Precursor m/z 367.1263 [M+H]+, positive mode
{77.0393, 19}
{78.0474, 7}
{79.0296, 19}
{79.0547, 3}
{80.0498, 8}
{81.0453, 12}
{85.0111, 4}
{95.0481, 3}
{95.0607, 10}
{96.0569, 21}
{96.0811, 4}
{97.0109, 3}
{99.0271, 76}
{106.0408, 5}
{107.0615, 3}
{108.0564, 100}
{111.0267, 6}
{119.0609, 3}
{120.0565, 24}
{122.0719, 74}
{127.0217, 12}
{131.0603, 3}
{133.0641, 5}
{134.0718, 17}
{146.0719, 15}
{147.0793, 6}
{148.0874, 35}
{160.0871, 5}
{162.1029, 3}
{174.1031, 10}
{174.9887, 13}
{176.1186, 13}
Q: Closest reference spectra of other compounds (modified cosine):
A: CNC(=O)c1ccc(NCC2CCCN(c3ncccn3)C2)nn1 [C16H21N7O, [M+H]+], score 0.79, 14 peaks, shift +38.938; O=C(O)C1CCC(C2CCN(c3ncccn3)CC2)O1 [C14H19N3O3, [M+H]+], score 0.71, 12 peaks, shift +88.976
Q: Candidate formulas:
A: C12H25ClF2N2O4S (-0.4 ppm), C16H22N4O2S2 (+1.7 ppm), C14H21F6O2P (+1.9 ppm); 118 CHNOPSFCl formulas within 10 ppm
Q: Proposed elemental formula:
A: C16H22N4O2S2
Q: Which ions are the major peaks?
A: 122.0719 C6H8N3+, 108.0564 C5H6N3+, 99.0271 C5H7S+
Q: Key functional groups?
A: sulfonamide; piperidine; thiophene; pyrimidine
Q: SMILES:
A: CCc1ccc(S(=O)(=O)NCC2CCN(c3ncccn3)CC2)s1
Q: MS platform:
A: Bruker timsTOF Pro 2
Q: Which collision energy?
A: 60 eV
Q: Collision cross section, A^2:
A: 181.0
